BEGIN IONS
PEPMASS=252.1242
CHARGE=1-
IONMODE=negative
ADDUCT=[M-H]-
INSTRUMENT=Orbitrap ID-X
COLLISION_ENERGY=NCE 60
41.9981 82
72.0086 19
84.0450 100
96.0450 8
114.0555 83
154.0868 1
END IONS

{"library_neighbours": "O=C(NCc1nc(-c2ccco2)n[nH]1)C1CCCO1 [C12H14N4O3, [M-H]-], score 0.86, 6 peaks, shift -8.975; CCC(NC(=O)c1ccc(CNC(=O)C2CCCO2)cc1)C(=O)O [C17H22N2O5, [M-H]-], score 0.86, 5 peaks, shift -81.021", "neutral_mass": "253.1314", "candidate_formulas": "C13H19NO4 (+0.3 ppm), C11H21F2NOS (+1.1 ppm), C8H20ClN5O2 (+3.6 ppm), C10H20FNO5 (-4.2 ppm), C7H20N5O3P (+4.3 ppm)", "formula": "C13H19NO4", "precursor_ion": "C13H18NO4-", "fragments": "114.0555 C5H8NO2-, 84.0450 C4H6NO-, 41.9981 CNO-", "smiles": "O=C(NC1C2CCC(C2)C1C(=O)O)C1CCCO1"}
